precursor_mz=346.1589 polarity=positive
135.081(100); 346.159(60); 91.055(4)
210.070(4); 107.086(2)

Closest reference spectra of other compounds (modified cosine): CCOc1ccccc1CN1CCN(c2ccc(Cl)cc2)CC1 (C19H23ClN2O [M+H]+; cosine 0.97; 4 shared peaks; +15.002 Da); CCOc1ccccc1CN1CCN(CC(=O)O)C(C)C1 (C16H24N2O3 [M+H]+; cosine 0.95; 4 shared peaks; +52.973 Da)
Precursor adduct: [M+H]+
Formula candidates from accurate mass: C18H23N3O2S (+1.5 ppm), C15H21F6NO (-3.2 ppm), C18H20FN3O3 (+8.0 ppm), C15H24F5NS (-9.7 ppm); 58 CHNOPSFCl formulas within 10 ppm
Provide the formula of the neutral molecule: C18H23N3O2S
Common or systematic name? 4-[(2-ethoxyphenyl)methyl]-2-methyl-1-(1,3-thiazole-4-carbonyl)piperazine
Inferred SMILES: CCOc1ccccc1CN1CCN(C(=O)c2cscn2)C(C)C1
Instrument: Bruker timsTOF Pro 2
CE: 20 eV
Collision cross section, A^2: 181.9
